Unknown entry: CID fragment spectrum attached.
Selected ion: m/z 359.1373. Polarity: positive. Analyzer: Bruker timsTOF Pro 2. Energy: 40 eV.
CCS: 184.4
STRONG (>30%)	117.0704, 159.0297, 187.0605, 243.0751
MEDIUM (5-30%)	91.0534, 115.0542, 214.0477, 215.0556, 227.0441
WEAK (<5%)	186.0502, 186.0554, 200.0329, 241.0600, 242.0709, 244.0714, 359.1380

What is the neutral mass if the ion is [M+Na]+? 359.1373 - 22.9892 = 336.1481 Da.
Within 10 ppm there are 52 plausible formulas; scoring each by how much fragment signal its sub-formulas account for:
C13H20N8OS 0.0 ppm, 100%
C17H21FN2O4 -1.4 ppm, 99%
C20H20N2O3 +2.0 ppm, 100%
C8H20F4N8S +3.9 ppm, 97%
C14H21N6O2P +5.1 ppm, 100%
Fragment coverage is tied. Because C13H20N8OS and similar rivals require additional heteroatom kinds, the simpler C20H20N2O3 is chosen (+2.0 ppm; RDBE 12).
The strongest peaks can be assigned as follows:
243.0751 C11H12N2NaO3+, loss of C9H8
214.0477 C10H9NNaO3+, loss of C10H11N
159.0297 C7H6NNaO2+, loss of C13H14NO
117.0704 C9H9+, loss of C11H11N2NaO3
91.0534 C7H7+, loss of C13H13N2NaO3; benzyl/tropylium
Structural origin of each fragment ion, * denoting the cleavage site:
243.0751 *N(C(=O)c1cccc(C(=O)OC)n1)C1CC1
159.0297 *c1cccc(C(=O)OC)n1
117.0704 *C1CCc2ccccc21
91.0534 *Cc1ccccc1*
Best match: COC(=O)c1cccc(C(=O)N(C2CC2)C2CCc3ccccc32)n1 [C20H20N2O3]
